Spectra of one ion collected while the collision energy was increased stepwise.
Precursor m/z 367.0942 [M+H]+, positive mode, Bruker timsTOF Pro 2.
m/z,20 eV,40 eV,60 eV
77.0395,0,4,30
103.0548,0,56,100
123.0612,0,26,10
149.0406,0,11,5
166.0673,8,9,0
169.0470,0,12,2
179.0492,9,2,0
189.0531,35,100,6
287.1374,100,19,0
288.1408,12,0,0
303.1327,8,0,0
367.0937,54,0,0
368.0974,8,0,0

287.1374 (C14H18F3N2O+) rules the low-energy spectrum, and 103.0548 (C8H7+) rules the high-energy one.
- Peak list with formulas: 287.1374 C14H18F3N2O+, 189.0531 C9H8F3O+, 103.0548 C8H7+
- Which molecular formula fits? C14H17F3N2O4S
- Putative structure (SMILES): CN1CCC(C(=O)NCCc2ccccc2OC(F)(F)F)S1(=O)=O
- Identity: 2-methyl-1,1-dioxo-N-{2-[2-(trifluoromethoxy)phenyl]ethyl}-1lambda6,2-thiazolidine-5-carboxamide
